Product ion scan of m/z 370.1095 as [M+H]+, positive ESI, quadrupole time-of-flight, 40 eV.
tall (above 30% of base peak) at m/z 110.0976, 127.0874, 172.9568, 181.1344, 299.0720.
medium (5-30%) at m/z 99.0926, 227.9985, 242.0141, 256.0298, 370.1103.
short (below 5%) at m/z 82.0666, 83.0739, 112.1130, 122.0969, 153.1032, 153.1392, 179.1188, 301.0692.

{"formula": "C17H21Cl2N3O2", "smiles": "CN1CCC(N2CCC(NC(=O)c3cc(Cl)cc(Cl)c3)CC2)C1=O"}
